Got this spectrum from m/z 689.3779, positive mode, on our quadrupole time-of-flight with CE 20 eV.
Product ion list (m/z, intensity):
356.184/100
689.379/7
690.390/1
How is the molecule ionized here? [2M+Na]+
Monoisotopic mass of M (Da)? 333.1940
MolecularFormula: C19H27NO4
Ring/double-bond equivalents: 7
